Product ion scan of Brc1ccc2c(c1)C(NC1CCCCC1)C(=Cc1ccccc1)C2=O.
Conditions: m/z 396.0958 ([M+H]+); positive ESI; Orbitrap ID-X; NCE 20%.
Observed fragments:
m/z | 218.0732 | 296.9920
Relative intensity | 94 | 1000
ion | C16H10O+ | C16H10BrO+
